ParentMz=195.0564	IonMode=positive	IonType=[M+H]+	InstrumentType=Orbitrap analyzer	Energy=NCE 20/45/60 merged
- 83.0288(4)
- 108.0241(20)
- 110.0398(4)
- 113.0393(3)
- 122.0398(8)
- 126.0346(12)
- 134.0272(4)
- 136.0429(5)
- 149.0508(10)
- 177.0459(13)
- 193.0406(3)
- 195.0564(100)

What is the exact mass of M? 194.0492
Best-matching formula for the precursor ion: C9H8FN2O2+
Major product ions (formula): 177.0459 C9H6FN2O+; 149.0508 C8H6FN2+; 136.0429 C7H5FN2+
Interpret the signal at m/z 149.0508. C8H6FN2+
Which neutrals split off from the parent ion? H2O (water) to 177.0459; CH2O2 (formic acid (or H2O + CO)) to 149.0508
Based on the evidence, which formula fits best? C9H7FN2O2
Ring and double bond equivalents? 7
Anyone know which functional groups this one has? carboxylic acid, benzene ring, pyrazole, aryl fluoride
Inferred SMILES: Cn1ncc2ccc(F)c(C(=O)O)c21
Exam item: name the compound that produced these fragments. 6-fluoro-1-methyl-1H-indazole-7-carboxylic acid
